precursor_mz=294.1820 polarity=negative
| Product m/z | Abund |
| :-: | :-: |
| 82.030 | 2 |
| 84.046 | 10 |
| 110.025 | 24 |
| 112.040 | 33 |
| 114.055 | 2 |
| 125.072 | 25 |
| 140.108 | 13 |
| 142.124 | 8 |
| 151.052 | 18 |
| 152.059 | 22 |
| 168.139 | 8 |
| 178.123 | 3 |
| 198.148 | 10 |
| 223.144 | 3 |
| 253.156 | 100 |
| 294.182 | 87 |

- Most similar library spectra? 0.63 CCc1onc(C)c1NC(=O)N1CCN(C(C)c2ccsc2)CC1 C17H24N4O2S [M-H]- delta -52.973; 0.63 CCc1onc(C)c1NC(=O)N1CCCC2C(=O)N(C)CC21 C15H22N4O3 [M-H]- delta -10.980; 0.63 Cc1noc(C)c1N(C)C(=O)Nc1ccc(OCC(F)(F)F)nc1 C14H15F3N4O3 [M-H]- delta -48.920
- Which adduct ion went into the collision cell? [M-H]-
- What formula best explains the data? C15H25N3O3
- Can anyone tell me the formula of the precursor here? C15H24N3O3-
- Parent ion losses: C2H3N (acetonitrile) to 253.156
- Connectivity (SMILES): Cc1noc(CC)c1NC(=O)N1CCCC(CC)(CO)C1
- MS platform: Bruker timsTOF Pro 2
- CE: 20 eV
- CCS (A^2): 182.2
